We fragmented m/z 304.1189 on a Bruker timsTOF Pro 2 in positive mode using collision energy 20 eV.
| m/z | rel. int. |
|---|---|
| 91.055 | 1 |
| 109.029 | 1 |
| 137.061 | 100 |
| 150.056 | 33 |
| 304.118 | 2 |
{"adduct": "[M+H]+", "candidate_formulas": "C11H20F3NO3S (+0.1 ppm), C17H21NS2 (+0.3 ppm), C11H18ClF4N3 (-3.0 ppm), C16H17NO5 (+3.1 ppm), C11H23F2NO2S2 (-7.3 ppm); 35 CHNOPSFCl formulas within 10 ppm", "formula": "C16H17NO5", "fragments": "150.056 C8H8NO2+; 137.061 C8H9O2+", "rdbe": "9", "smiles": "CCCc1occc1C(=O)Nc1ccc(C(=O)O)cc1OC"}
